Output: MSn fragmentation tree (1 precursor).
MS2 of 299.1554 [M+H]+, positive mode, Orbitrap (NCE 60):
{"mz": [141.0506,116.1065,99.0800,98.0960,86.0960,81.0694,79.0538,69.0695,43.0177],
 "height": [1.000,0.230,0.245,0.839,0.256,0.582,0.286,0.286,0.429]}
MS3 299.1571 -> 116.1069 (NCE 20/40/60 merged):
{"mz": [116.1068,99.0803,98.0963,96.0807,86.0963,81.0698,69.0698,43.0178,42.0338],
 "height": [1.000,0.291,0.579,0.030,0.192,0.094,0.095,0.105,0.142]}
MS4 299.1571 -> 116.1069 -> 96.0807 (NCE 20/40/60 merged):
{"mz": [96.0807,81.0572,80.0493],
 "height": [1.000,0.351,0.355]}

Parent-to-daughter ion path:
C15H21F2N2O2+ -(C9H7F2NO)-> C6H14NO+ -(H4O)-> C6H10N+
Question: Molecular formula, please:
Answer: C15H20F2N2O2
Question: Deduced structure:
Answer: c1cc(C(F)F)ccc1CNC(=O)NC1CCOC1(C)C
